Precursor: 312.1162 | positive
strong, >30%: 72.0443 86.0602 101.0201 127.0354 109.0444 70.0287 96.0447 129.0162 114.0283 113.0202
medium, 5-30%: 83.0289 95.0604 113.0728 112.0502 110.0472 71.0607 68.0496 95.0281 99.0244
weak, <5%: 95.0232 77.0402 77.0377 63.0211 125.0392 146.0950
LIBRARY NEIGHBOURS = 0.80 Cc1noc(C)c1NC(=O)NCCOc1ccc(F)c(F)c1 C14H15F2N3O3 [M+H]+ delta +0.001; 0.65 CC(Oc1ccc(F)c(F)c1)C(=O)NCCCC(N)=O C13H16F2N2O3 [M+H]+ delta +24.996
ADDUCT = [M+H]+
NEUTRAL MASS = 311.1081
FORMULA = C14H15F2N3O3
PRECURSOR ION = C14H16F2N3O3+
FRAGMENTS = 101.0201 C5H3F2+; 72.0443 C3H6NO+; 70.0287 C3H4NO+
SMILES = Cc1noc(C)c1NC(=O)NCCOc1ccc(F)cc1F
NAME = 1-[2-(2,4-difluorophenoxy)ethyl]-3-(3,5-dimethyl-1,2-oxazol-4-yl)urea
INSTRUMENT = Bruker timsTOF Pro 2
COLLISION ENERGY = 60 eV
CCS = 169.8
